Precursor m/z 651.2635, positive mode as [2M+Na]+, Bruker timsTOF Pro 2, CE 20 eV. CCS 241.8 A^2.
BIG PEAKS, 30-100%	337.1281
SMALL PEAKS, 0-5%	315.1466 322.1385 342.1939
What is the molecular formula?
C16H18N4O3
Peak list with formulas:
337.1281 C16H18N4NaO3+
Unsaturation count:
10
